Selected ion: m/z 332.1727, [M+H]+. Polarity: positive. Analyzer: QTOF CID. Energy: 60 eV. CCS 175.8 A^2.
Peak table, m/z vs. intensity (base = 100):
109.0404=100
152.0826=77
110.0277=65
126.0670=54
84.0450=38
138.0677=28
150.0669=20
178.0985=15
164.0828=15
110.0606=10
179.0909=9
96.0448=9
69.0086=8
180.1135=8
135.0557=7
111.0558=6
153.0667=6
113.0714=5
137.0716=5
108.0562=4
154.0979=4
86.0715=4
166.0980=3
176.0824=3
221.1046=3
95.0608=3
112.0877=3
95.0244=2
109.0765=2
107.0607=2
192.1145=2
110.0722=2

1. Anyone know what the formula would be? C16H21N5O3
2. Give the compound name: 4-ethoxy-6-methyl-2-[4-(5-methyl-1,2-oxazole-3-carbonyl)piperazin-1-yl]pyrimidine
3. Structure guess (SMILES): CCOc1cc(C)nc(N2CCN(C(=O)c3cc(C)on3)CC2)n1
